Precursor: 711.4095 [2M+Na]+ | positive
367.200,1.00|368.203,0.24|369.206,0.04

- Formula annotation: C20H28N2O3
- Which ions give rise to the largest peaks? 367.200 C20H28N2NaO3+
- Which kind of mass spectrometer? Bruker timsTOF Pro 2
- Energy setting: 20/40/60 eV combined
- Collision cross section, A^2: 268.6
